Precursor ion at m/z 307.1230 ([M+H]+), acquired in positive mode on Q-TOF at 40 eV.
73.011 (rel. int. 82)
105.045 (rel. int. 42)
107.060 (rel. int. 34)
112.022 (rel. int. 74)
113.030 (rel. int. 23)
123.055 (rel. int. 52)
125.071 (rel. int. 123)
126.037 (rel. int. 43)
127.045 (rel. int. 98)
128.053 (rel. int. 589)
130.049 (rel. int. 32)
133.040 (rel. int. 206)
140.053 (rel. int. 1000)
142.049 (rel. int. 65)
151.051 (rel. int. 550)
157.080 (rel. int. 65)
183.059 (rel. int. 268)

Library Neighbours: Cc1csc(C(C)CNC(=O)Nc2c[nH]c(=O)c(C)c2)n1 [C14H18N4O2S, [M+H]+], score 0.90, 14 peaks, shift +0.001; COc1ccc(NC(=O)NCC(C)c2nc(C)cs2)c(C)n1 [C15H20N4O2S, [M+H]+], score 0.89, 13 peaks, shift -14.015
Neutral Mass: 306.1150
Candidate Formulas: C14H18N4O2S (+2.2 ppm), C8H21Cl2FN6O (+6.3 ppm), C7H21ClFN6O2P (+6.9 ppm), C11H22N4O2S2 (-8.8 ppm); 41 CHNOPSFCl formulas within 10 ppm
Formula: C14H18N4O2S
Fragments: 183.059 C8H11N2OS+; 151.051 C7H7N2O2+; 140.053 C7H10NS+; 133.040 C7H5N2O+; 128.053 C6H10NS+; 127.045 C6H9NS+; 125.071 C6H9N2O+; 112.022 C5H6NS+
Groups: urea; pyridine; thiazole
Smiles: N(C(=O)NCC(C)c1ncc(C)s1)c1c[nH]c(=O)c(C)c1
